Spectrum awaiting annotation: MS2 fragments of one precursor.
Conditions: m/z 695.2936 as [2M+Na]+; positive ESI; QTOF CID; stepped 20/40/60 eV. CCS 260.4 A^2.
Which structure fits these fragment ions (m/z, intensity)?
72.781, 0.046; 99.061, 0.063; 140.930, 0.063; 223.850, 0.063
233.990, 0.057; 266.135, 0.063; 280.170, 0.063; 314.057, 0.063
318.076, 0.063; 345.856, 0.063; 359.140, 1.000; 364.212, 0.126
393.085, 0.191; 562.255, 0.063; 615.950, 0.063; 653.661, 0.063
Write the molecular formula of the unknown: C17H24N2O3S
2D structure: CC(OCC1CCCO1)C(=O)Nc1cc(C(C)(C)C)sc1C#N
